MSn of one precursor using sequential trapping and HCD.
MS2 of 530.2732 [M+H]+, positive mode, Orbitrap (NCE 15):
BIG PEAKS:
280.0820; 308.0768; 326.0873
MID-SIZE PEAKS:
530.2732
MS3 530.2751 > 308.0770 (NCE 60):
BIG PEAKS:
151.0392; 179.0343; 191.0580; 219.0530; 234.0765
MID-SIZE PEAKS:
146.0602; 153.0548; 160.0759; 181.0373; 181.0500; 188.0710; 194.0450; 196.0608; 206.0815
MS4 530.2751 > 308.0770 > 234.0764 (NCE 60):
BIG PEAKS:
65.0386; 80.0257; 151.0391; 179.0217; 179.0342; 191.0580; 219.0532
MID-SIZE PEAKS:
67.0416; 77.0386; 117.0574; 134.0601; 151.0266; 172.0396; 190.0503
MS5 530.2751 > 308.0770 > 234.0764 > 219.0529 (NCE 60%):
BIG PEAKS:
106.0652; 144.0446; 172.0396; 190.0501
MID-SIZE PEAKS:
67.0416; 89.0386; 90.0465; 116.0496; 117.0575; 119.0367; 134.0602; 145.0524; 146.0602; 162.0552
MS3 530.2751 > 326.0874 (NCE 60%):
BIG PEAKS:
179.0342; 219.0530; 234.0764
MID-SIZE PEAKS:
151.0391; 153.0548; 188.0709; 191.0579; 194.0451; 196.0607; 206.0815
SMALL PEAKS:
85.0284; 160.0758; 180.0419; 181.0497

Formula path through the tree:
C29H40NO8+ -(C15H26O)-> C14H14NO7+ -(C2H2O3)-> C12H12NO4+ -(CH3)-> C11H9NO4+
C29H40NO8+ -(C15H24)-> C14H16NO8+
Q: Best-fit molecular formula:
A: C29H39NO8
Q: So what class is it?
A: Organic acids and derivatives > Carboxylic acids and derivatives > Amino acids, peptides, and analogues
Q: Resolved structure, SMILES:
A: COc1cc2c(c(O)c1OCC=C(C)CCC=C(C)CCC=C(C)C)CN(C(CCC(=O)O)C(=O)O)C2=O
